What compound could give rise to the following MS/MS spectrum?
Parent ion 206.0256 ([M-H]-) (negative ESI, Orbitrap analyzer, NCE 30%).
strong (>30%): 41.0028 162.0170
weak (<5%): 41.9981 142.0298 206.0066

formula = C10H6FNO3
groups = carboxylic acid, benzene ring, aryl fluoride
smiles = O=C(O)c1cc(-c2ccc(F)cc2)no1
